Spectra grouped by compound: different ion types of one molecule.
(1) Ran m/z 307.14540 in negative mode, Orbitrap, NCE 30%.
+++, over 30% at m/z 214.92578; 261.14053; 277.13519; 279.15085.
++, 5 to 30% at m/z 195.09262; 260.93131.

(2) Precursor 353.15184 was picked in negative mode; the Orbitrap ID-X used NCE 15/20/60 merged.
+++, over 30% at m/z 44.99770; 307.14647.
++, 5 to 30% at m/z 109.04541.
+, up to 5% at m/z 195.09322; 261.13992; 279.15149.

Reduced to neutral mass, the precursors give 308.1527 from 307.14540 as [M-H]-; 308.1536 from 353.15184 as [M+HCOO]-.
1. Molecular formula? C16H21FN2O3
2. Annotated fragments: from the [M+HCOO]- precursor, 307.14647 C16H20FN2O3-; 279.15149 C15H20FN2O2-; 109.04541 C7H6F-
3. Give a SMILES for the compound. Cc1ccc(CNC(=O)CN2CCCCC(O)C2=O)cc1F
4. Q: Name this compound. N-[(3-fluoro-4-methylphenyl)methyl]-2-(3-hydroxy-2-oxoazepan-1-yl)acetamide
